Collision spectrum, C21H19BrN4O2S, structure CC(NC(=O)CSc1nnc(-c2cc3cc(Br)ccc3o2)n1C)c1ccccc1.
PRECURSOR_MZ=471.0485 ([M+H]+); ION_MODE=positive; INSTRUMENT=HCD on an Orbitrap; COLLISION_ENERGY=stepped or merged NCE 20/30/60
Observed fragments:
dominant (above 30% of base peak):
105.070 [C8H9+] / 235.970 / 260.029 / 349.959 [C13H9BrN3O2S+] / 366.986 [C13H12BrN4O2S+]
intermediate (5-30%):
220.947 / 238.155
